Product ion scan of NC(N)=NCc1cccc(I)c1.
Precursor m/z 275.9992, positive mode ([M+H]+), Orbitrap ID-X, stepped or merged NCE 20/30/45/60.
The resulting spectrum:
<ms2>
<Peak mz="89.038" intensity="0.117" ann="C7H5+"/>
<Peak mz="90.046" intensity="0.743" ann="C7H6+"/>
<Peak mz="216.951" intensity="1.000" ann="C7H6I+"/>
<Peak mz="233.978" intensity="0.052"/>
<Peak mz="276.000" intensity="0.530" ann="C8H11IN3+"/>
</ms2>
